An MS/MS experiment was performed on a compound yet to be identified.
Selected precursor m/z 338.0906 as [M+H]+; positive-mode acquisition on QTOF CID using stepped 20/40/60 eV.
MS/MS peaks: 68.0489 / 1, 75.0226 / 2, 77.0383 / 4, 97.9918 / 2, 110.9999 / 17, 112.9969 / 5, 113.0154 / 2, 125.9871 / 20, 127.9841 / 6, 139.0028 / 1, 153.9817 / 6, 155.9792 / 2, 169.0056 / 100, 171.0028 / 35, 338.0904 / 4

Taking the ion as [M+H]+, the neutral mass is 338.0906 - 1.0073 = 337.0833 Da.
Of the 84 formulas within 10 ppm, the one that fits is C15H16ClN3O4 (+1.2 ppm, RDBE 9).
Formulas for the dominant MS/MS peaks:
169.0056 C8H6ClO2+, loss of C7H11N3O2
110.9999 C6H4Cl+, loss of C9H13N3O4
77.0383 C6H5+, loss of C9H12ClN3O4; phenyl
Answer: C15H16ClN3O4, COc1ccc(Cl)cc1C(=O)N1CC(O)CC1c1nc(C)no1
